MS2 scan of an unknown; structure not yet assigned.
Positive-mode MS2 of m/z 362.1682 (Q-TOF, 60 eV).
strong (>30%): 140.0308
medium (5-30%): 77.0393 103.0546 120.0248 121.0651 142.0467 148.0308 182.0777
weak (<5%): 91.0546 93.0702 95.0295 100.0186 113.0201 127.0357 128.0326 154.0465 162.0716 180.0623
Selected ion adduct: [M+H]+
State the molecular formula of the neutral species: C19H21F2N3O2
Q: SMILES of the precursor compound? C1CN(c2c(F)cccc2F)CC1NC(=O)NCCc1cccc(O)c1
